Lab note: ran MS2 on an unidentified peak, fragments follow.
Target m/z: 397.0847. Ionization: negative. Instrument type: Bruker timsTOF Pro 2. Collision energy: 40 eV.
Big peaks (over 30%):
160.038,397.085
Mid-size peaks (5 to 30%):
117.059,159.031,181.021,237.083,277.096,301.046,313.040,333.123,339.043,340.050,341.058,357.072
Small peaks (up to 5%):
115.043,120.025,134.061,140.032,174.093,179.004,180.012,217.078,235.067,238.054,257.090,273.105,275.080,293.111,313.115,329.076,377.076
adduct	[M-H]-
formula	C18H17F3N2O3S
smiles	CCC(=O)N1CCc2ccc(S(=O)(=O)Nc3ccc(F)c(C(F)F)c3)cc21
